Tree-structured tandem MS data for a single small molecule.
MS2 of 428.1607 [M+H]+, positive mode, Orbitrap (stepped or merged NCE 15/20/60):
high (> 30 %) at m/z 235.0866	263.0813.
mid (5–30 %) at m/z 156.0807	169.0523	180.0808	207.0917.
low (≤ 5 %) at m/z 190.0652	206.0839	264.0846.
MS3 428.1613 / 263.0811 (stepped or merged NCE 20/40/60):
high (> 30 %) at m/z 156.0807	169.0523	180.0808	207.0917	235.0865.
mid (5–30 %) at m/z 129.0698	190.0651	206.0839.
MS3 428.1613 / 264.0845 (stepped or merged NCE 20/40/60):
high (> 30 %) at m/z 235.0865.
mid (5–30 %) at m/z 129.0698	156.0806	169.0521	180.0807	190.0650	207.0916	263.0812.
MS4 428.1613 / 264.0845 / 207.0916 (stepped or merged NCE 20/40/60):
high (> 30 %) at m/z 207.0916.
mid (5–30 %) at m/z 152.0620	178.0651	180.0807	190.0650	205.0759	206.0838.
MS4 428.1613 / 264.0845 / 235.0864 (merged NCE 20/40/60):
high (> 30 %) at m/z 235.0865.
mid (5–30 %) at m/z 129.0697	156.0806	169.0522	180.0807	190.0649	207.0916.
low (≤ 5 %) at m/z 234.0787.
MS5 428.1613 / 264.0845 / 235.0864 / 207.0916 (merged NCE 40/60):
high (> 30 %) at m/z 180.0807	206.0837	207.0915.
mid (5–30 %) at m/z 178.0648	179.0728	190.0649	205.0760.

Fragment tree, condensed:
C25H22N3O4+, minus C9H11NO2 gives C16H11N2O2+
FORMULA: C25H21N3O4
SMILES: O=C(Cn1nc(-c2cccc3ccccc23)ccc1=O)NC(Cc1ccccc1)C(=O)O
